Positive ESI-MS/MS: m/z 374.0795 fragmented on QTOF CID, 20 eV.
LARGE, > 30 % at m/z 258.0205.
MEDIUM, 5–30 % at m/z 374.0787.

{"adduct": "[M+H]+", "neutral_mass": "373.0708", "formula": "C15H14F3N3O3S", "fragments": "258.0205 C11H7F3NOS+", "name": "3-hydroxy-1-{3-[5-(trifluoromethyl)-1,3-benzothiazol-2-yl]propanoyl}azetidine-3-carboxamide", "smiles": "NC(=O)C1(O)CN(C(=O)CCc2nc3cc(C(F)(F)F)ccc3s2)C1"}
